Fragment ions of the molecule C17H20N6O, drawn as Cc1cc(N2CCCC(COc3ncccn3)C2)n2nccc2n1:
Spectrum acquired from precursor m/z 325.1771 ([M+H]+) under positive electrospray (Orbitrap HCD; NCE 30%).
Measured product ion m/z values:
Peak  m/e  Int.
1  161.0820  8
2  175.0977  7
3  227.1291  10
4  229.1447  100
5  325.1766  14
